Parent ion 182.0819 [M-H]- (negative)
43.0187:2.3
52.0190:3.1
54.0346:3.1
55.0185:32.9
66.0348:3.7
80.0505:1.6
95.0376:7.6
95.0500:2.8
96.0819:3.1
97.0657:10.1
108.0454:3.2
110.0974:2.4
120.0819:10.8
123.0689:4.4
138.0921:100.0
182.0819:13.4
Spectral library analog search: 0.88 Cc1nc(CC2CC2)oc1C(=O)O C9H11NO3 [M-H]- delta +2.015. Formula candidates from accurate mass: C7H15F2NS (-0.8 ppm), C9H13NO3 (-2.0 ppm), C4H14ClN5O (+2.7 ppm). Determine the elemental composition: C9H13NO3. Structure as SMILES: Cc1nc(CC(C)C)oc1C(=O)O. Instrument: Orbitrap ID-X, MSn scans merged into one pseudo-MS2. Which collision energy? NCE 15/20/40/60 merged.
